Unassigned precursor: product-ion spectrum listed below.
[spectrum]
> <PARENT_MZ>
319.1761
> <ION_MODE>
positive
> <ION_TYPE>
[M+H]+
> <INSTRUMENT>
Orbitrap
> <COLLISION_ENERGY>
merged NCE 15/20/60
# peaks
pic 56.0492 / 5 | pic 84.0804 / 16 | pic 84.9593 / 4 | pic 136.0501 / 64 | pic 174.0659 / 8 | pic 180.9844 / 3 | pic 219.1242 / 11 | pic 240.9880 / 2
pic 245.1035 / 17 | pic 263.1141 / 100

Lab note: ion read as [M+H]+, so M = 319.1761 - 1.0073 = 318.1688 Da.
15 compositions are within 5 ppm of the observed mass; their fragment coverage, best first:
C16H22N4O3 -1.2 ppm, 96%
C10H23N8O2P +2.1 ppm, 93%
C9H22N10OS -3.3 ppm, 88%
C12H26F3N2O2P +1.3 ppm, 68%
Most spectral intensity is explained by C16H22N4O3; it sits at -1.2 ppm with RDBE 8.
Key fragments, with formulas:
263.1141 C12H15N4O3+, loss of butene (C4H8)
245.1035 C12H13N4O2+, loss of C4H10O
219.1242 C11H15N4O+, loss of a Boc group, as isobutene + CO2 (C5H8O2)
174.0659 C9H8N3O+, loss of C7H15NO2
136.0501 C6H6N3O+, loss of C10H17NO2
84.0804 C5H10N+, loss of C11H13N3O3; tetrahydropyridinium (piperidine type)
56.0492 C3H6N+, loss of C13H17N3O3
Fragment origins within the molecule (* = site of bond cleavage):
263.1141 *OC(=O)N1CCC(n2c(=O)[nH]c3ncccc32)CC1
245.1035 *C(=O)N1CCC(n2c(=O)[nH]c3ncccc32)CC1
219.1242 *N1CCC(n2c(=O)[nH]c3ncccc32)CC1
136.0501 *n1c(=O)[nH]c2ncccc21
What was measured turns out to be CC(C)(C)OC(=O)N1CCC(n2c(=O)[nH]c3ncccc32)CC1, i.e. C16H22N4O3.
